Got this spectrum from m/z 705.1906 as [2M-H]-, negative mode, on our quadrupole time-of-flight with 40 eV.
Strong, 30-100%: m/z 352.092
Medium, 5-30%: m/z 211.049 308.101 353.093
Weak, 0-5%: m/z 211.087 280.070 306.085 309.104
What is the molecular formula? C16H14F3N3O3
Q: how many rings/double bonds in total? 10
Annotated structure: O=C(O)C1CCCN1C(=O)c1ccc(-n2ccc(C(F)(F)F)n2)cc1
